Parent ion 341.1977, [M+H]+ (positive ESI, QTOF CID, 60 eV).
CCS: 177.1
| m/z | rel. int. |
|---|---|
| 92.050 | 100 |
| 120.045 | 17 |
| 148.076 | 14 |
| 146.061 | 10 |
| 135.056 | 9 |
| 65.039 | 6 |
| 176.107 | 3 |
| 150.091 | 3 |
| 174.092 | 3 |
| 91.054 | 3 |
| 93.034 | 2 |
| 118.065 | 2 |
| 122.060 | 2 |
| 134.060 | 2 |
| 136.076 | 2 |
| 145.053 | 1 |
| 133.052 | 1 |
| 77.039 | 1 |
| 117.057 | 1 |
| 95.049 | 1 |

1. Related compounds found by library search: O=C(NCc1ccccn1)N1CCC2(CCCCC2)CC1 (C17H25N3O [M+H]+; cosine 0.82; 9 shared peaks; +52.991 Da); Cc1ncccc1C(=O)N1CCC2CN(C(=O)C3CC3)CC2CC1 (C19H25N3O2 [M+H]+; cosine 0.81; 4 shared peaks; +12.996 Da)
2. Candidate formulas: C14H27F3N4S (-1.3 ppm), C19H24N4O2 (+1.5 ppm), C16H34ClO3P (-8.8 ppm); 39 CHNOPSFCl formulas within 10 ppm
3. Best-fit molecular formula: C19H24N4O2
4. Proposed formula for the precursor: C19H25N4O2+
5. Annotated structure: c1ccc2c(c1)N(CC)CC(CN(C)C(=O)NCc1ccccn1)O2
